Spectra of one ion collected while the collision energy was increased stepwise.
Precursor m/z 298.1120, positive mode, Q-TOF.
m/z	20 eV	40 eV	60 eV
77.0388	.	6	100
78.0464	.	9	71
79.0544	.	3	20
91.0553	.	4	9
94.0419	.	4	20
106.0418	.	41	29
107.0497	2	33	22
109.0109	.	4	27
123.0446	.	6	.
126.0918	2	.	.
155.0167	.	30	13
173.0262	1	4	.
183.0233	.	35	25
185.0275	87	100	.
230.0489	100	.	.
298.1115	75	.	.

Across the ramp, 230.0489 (C9H12NO4S+) is the base peak at the low end and 77.0388 (C6H5+) at the high end.
Adduct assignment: [M+H]+
Major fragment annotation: 230.0489 C9H12NO4S+; 185.0275 C8H9O3S+; 155.0167 C7H7O2S+; 109.0109 C6H5S+; 107.0497 C7H7O+; 106.0418 C7H6O+; 94.0419 C6H6O+; 79.0544 C6H7+
Formula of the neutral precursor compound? C14H19NO4S
Write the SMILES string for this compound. CS(=O)(=O)c1ccc(OCC(=O)NC2CCCC2)cc1
Assigned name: N-cyclopentyl-2-(4-methanesulfonylphenoxy)acetamide
